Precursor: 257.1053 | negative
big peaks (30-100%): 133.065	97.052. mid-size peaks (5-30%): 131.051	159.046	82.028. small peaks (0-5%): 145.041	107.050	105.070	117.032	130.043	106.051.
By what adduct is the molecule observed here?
[M-H]-
Predicted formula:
C13H14N4O2
Annotated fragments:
159.046 C10H7O2-, 133.065 C9H9O-, 131.051 C9H7O-, 97.052 C3H5N4-, 82.028 C4H4NO-
What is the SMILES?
Cn1ncnc1NC(=O)C1CCOc2ccccc21
Record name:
N-(1-methyl-1H-1,2,4-triazol-5-yl)-3,4-dihydro-2H-1-benzopyran-4-carboxamide
Which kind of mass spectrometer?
Bruker timsTOF Pro 2
Which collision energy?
40 eV
Collision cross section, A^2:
158.8
